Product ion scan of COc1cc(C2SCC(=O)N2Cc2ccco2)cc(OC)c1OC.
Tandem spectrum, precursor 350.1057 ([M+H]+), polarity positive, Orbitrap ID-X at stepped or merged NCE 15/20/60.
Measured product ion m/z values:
large | 81.0331 [C5H5O+] 166.0622 [C9H10O3+] 181.0858 [C10H13O3+]
medium | 53.0383 [C4H5+] 136.0514 [C8H8O2+]
small | 91.0540 [C7H7+] 154.0623 [C8H10O3+]
